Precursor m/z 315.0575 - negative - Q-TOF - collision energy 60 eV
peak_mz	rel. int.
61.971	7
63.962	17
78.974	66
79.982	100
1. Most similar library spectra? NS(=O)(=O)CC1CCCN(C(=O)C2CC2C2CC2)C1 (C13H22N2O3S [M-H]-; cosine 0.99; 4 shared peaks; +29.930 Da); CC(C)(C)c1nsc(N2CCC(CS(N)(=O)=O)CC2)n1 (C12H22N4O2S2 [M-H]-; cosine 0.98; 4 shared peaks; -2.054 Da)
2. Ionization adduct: [M-H]-
3. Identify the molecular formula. C13H17ClN2O3S
4. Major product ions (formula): 79.982 H2NO2S-; 78.974 HNO2S-; 63.962 O2S-
5. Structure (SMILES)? Cc1ccc(C(=O)N2CCCC(S(N)(=O)=O)C2)c(Cl)c1
6. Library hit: 1-(2-chloro-4-methylbenzoyl)piperidine-3-sulfonamide
